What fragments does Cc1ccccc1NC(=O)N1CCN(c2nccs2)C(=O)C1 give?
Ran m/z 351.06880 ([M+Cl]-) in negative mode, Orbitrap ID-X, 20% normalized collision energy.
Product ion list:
182.03857 231
215.08150 133
315.09082 999 "C15H15N4O2S-"
